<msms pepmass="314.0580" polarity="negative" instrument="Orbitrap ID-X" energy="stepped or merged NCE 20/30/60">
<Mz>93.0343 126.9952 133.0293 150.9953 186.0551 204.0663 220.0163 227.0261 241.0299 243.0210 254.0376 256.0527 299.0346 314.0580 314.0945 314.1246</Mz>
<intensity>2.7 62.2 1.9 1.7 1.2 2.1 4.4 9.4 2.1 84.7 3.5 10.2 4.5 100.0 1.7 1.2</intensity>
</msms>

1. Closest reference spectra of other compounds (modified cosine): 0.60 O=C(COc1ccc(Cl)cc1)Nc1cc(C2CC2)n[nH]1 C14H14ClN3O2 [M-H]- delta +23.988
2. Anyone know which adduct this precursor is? [M-H]-
3. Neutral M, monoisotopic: 315.0662
4. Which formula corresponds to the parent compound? C17H14ClNO3
5. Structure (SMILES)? CN1CC(O)=C(c2ccccc2Oc2ccc(Cl)cc2)C1=O
